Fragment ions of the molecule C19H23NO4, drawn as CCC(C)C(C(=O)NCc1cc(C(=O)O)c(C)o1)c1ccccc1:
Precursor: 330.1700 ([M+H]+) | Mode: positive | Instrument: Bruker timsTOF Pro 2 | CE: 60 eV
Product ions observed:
<x>139.040 121.029 118.066 105.070 103.055 93.034 91.055 79.055 79.018 77.039 65.039</x>
<int>27 100 2 23 4 20 53 2 30 3 6</int>
CCS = 183.2
